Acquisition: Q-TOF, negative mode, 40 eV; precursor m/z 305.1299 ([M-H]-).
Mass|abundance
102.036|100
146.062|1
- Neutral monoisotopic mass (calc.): 306.1368
- Molecular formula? C19H18N2O2
- Sum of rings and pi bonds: 12
- Which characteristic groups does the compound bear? amide, nitrile, benzene ring
- Please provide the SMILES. N#Cc1cccc(C(=O)NCC2CCOC2c2ccccc2)c1
